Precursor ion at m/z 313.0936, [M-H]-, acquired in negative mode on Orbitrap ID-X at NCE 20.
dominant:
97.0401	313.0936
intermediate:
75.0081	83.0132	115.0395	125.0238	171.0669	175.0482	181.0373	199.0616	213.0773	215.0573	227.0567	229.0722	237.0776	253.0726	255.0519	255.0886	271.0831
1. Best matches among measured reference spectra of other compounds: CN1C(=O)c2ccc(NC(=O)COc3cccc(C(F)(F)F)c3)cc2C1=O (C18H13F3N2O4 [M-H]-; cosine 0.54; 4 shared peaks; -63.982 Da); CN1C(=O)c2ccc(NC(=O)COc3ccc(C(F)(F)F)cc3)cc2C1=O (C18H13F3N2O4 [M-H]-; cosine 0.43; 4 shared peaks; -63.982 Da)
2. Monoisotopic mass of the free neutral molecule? 314.1015
3. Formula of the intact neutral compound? C15H14N4O4
4. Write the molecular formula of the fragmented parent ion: C15H13N4O4-
5. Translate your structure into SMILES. Cc1cc(=O)c(OCC(=O)NCc2nnc3ccccn23)co1
